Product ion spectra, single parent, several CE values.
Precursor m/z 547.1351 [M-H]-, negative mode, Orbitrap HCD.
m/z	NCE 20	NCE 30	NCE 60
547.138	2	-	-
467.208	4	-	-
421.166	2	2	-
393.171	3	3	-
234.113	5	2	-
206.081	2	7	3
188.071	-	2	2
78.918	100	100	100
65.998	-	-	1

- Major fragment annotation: 78.918 Br-
- Formula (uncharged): C28H29BrN4O3
- Report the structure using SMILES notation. n1ccc2ccncc2c1Nc1ccc(CC(NC2=C(Br)C(=O)C23CCCCC3)C(=O)OCC)cc1
- Structure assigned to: Zaurategrast ethyl ester
